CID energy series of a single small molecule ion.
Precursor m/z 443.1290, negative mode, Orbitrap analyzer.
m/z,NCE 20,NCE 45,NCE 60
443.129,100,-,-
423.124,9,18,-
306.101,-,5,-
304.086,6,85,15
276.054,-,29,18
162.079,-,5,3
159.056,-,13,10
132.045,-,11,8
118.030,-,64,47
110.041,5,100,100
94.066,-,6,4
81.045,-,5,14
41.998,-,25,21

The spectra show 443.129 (C22H21ClFN4O3-) as the strongest signal at low energy, with 110.041 (C6H5FN-) taking its place at high energy.
{"adduct": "[M-H]-", "formula": "C22H22ClFN4O3", "smiles": "O=C(CN1CCC2(CC1)NC(=O)N(Cc1ccc(Cl)cc1)C2=O)Nc1ccccc1F"}
